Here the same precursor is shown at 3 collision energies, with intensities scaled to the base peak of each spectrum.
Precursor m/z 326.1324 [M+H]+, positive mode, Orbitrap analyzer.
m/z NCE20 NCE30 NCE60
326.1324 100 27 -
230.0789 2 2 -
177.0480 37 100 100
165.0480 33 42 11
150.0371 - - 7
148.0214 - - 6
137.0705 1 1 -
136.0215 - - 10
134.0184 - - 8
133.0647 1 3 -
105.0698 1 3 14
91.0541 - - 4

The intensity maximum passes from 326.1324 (C18H20N3OS+) at low energy to 177.0480 (C9H9N2S+) at high energy.
fragments	177.0480 C9H9N2S+; 165.0480 C8H9N2S+; 105.0698 C8H9+
formula	C18H19N3OS
smiles	Cn1nc(-c2cccs2)cc1CNC(=O)CCc1ccccc1
